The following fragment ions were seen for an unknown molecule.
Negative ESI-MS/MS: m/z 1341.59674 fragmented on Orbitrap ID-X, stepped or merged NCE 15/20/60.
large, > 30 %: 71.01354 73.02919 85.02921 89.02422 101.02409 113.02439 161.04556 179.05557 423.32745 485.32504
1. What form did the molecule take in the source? [M+HCOO]-
2. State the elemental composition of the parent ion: C61H97O32-
3. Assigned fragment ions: 179.05557 C6H11O6-, 161.04556 C6H9O5-, 113.02439 C5H5O3-, 101.02409 C4H5O3-, 89.02422 C3H5O3-, 85.02921 C4H5O2-, 73.02919 C3H5O2-, 71.01354 C3H3O2-
4. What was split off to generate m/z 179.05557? C55H86O26
5. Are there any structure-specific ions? 113.02439 = hexuronic-acid or hexose ring fragment
6. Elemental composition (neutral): C60H96O30
7. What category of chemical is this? Lipids and lipid-like molecules > Prenol lipids > Terpene glycosides
8. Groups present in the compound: ester, alcohol, glycoside
9. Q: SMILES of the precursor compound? CC1(C)CCC2(C(=O)OC3OC(COC4OC(CO)C(O)C(O)C4OC4OC(CO)C(O)C(O)C4O)C(O)C(OC4OC(CO)C(O)C(O)C4O)C3O)CCC3(C)C(=CCC4C5(C)CCC(O)C(C)(C(=O)OC6OC(CO)C(O)C(O)C6O)C5CCC43C)C2C1
10. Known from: Gypsophila vaccaria, Gypsophila arabica
